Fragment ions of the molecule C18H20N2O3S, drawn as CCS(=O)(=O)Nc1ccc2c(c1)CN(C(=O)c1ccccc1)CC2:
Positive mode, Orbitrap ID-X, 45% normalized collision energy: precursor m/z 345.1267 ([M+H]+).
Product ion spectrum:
+++ (above 30% of base peak) | 105.033, 252.126
++ (5-30%) | 119.073, 147.091, 251.118
+ (below 5%) | 95.049, 120.080, 131.073
